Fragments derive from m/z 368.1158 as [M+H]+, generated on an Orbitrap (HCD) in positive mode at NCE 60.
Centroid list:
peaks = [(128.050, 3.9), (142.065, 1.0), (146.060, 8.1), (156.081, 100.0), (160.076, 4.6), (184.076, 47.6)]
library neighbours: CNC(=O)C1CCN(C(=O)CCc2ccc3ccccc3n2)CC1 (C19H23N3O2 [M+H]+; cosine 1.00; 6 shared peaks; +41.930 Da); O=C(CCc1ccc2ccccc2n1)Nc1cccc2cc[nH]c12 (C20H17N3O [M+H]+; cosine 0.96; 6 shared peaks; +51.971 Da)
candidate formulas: C20H18ClN3O2 (-0.6 ppm), C8H20F3N7O2S2 (+3.6 ppm), C12H24F3NO4S2 (-3.7 ppm), C17H18FNO7 (+4.9 ppm); 52 CHNOPSFCl formulas within 5 ppm
formula: C20H18ClN3O2
fragments: 184.076 C12H10NO+; 156.081 C11H10N+; 128.050 C9H6N+
groups: amide; benzene ring; pyridine; aryl chloride
smiles: O=C(CCc1ccc2ccccc2n1)NCC(=O)Nc1ccc(Cl)cc1
